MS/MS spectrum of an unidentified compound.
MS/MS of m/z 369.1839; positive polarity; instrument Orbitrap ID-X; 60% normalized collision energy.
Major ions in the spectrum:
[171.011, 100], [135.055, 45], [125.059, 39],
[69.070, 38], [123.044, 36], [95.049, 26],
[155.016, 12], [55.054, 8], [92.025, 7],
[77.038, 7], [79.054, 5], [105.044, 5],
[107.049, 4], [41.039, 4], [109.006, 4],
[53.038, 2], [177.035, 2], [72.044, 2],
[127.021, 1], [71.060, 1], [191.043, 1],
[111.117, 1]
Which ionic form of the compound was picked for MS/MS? [M+H]+
The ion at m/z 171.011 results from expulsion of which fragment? C11H22N2O
Anyone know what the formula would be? C18H28N2O4S
In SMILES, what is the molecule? COc1ccc(S(=O)(=O)NCCC(=O)NC2CCCCCCC2)cc1
